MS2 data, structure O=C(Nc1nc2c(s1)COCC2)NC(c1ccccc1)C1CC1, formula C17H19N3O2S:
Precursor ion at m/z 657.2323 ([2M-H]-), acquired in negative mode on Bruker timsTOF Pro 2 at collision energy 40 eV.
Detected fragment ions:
125.0177 8
155.0267 25
298.1026 100
Collision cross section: 255.8
